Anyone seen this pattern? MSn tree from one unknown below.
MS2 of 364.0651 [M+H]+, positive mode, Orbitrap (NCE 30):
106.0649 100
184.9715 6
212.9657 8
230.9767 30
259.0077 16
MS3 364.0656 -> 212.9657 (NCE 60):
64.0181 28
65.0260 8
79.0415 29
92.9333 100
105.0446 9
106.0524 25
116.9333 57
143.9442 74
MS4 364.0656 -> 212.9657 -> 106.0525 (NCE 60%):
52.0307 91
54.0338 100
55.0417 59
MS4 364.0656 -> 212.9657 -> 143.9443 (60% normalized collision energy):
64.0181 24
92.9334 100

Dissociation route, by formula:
C16H19BrN3O2+ -(C9H13NO)-> C7H6BrN2O+
FORMULA: C16H18BrN3O2
SMILES: CCOC(=O)c1nc(N(C)CCc2ccccn2)ccc1Br
